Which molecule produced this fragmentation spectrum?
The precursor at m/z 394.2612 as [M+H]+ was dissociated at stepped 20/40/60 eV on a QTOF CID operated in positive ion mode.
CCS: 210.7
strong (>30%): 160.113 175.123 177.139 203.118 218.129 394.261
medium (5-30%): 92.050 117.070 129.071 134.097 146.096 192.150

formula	C23H31N5O
name	3-(1-methyl-2-phenylpyrrolidin-3-yl)-1-{1-[(pyridin-4-yl)methyl]piperidin-4-yl}urea
smiles	CN1CCC(NC(=O)NC2CCN(Cc3ccncc3)CC2)C1c1ccccc1
